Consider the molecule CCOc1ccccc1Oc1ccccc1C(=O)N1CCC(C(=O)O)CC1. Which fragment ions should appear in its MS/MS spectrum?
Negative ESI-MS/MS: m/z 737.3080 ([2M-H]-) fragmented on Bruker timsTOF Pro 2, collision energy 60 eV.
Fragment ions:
LARGE (over 30%): 368.1513 [C21H22NO5-], 322.1101 [C19H16NO4-]
MEDIUM (5 to 30%): 340.1203 [C19H18NO5-], 128.0721 [C6H10NO2-], 176.1083 [C11H14NO-], 296.1299 [C18H18NO3-], 324.1613 [C20H22NO3-]
SMALL (up to 5%): 256.0988 [C15H14NO3-], 137.0600 [C8H9O2-], 109.0297 [C6H5O2-]
Collision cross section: 266.6
